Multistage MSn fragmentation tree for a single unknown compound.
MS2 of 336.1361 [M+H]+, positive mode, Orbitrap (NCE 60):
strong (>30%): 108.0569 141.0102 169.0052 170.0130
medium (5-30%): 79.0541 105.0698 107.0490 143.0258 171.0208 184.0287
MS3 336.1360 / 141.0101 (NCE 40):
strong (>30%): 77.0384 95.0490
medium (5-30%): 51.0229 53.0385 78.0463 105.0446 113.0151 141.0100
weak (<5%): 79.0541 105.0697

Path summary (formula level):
C18H23ClNO3+, minus C11H17NO2 gives C7H6ClO+
- Best-fit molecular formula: C18H22ClNO3
- Deduced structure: CCOc1c(CNCC(O)c2ccccc2)cc(Cl)cc1OC
